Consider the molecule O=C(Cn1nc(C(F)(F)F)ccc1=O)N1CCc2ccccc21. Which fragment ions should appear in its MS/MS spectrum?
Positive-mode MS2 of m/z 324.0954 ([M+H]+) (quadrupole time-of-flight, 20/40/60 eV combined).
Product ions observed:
75.004[0.15];101.020[0.17];102.019[0.02];120.081[0.46] [C8H10N+]
149.033[0.20] [C5H4F3N2+];157.021[0.04] [C6H3F2N2O+];177.028[1.00] [C6H4F3N2O+];205.023[0.48] [C7H4F3N2O2+]
Ion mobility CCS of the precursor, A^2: 167.2
